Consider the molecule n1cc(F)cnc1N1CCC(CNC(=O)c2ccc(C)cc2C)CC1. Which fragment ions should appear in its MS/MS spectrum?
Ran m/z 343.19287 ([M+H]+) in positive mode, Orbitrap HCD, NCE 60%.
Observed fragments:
79.05431 5 C6H7+
103.05447 3 C8H7+
105.07011 42 C8H9+
123.08079 10
133.06519 100 C9H9O+
